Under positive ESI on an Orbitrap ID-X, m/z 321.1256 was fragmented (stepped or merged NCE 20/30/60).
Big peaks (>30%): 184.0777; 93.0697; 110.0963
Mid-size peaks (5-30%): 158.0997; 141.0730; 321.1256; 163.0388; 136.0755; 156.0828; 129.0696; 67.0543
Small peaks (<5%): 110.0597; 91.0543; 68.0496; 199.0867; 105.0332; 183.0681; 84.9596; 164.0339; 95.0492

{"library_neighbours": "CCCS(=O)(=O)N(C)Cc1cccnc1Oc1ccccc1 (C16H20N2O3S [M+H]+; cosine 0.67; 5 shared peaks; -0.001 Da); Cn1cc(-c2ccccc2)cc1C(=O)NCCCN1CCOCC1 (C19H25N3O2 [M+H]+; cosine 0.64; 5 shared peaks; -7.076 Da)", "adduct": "[M+H]+", "formula": "C16H20N2O3S", "fragments": "158.0997 C8H16NS+; 141.0730 C8H13S+; 136.0755 C8H10NO+; 110.0963 C7H12N+; 93.0697 C7H9+", "smiles": "CSC1CC2CCC(C1)N2C(=O)Nc1ccc2c(c1)OCO2"}
